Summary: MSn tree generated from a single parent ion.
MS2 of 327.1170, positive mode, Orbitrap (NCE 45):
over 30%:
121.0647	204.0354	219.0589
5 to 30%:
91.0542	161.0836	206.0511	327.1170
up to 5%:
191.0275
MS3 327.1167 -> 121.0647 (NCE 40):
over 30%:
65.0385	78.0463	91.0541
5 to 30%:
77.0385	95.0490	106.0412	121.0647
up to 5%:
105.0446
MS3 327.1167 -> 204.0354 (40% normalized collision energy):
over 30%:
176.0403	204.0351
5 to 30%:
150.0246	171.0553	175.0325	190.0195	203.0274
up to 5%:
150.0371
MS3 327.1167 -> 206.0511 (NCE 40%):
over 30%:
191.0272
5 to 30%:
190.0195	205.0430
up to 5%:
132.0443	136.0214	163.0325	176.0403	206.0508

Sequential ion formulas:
C18H19N2O2S+ -(C10H10N2OS)-> C8H9O+
C18H19N2O2S+ -(C8H11O)-> C10H8N2OS+
C18H19N2O2S+ -(C8H9O)-> C10H10N2OS+
adduct	[M+H]+
formula	C18H18N2O2S
smiles	COc1ccc(Nc2nc(Cc3cccc(OC)c3)cs2)cc1
